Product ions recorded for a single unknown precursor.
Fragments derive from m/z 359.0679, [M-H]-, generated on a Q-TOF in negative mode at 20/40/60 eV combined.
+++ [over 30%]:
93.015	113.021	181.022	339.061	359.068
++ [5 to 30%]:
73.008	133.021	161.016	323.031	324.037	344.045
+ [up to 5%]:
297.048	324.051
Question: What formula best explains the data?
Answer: C18H14F2N2O2S
Question: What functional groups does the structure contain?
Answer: amide, methoxy, benzene ring, thiazole, aryl fluoride
Question: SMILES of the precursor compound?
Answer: Fc1cc(F)ccc1C(=O)Nc1nc(-c2ccc(OC)cc2)c(C)s1
